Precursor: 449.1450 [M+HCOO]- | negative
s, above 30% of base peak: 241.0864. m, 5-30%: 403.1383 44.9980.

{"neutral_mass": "404.1471", "candidate_formulas": "C15H22F6N4S (-0.3 ppm), C21H24O8 (-0.8 ppm), C12H21ClF4N8O (+1.2 ppm), C22H25FO4S (+2.6 ppm), C15H33O6PS2 (+2.9 ppm); 78 CHNOPSFCl formulas within 5 ppm", "formula": "C21H24O8", "groups": "phenol; alcohol; methoxy; glycoside; benzene ring", "name": "Pinostilbenoside", "smiles": "COc1cc(O)cc(C=Cc2ccc(OC3OC(CO)C(O)C(O)C3O)cc2)c1", "main_family": "Pinaceae", "instrument": "Orbitrap ID-X", "collision_energy": "NCE 20"}
